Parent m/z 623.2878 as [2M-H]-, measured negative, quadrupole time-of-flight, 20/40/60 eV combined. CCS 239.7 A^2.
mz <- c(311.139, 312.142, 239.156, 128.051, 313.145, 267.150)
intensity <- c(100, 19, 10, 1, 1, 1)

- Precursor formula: C36H39N4O6-
- Composition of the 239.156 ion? C16H19N2-
- Suggest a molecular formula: C18H20N2O3
- Structure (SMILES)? O=C(O)CCC1CCCN(C(=O)c2nccc3ccccc23)C1
